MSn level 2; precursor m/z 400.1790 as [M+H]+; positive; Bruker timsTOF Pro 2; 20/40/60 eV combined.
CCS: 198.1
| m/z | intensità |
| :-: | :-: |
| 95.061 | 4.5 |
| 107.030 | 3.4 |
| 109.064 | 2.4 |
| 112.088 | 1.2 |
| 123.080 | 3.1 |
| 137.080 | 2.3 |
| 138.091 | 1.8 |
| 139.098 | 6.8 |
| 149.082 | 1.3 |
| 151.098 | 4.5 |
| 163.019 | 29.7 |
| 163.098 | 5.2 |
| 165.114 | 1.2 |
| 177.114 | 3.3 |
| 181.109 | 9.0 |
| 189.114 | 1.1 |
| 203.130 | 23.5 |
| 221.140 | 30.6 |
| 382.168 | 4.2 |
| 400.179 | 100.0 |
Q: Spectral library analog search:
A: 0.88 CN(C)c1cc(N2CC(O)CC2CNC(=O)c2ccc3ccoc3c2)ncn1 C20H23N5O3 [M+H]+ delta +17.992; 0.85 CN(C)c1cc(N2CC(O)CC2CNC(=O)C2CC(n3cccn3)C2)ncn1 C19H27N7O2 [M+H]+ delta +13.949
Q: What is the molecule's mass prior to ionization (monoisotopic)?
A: 399.1707
Q: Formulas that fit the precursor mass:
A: C12H26F5N5O2S (-2.5 ppm), C20H22FN5O3 (+2.6 ppm), C14H24F3N5O5 (-3.1 ppm), C14H27F2N5O4S (-8.7 ppm); 89 CHNOPSFCl formulas within 10 ppm
Q: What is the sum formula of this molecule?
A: C20H22FN5O3
Q: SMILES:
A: CN(C)c1cc(N2CC(O)CC2CNC(=O)c2coc3cc(F)ccc23)ncn1
